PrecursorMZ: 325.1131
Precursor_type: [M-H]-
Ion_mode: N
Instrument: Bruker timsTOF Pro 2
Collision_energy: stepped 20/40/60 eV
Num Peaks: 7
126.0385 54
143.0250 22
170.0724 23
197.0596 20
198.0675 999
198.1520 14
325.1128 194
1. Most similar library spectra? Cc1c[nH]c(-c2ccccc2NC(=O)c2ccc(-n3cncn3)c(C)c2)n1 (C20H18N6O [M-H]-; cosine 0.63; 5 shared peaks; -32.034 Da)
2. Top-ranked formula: C17H18N4OS
3. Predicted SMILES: CCCc1ncc(C(=O)Nc2ccccc2-c2nc(C)c[nH]2)s1
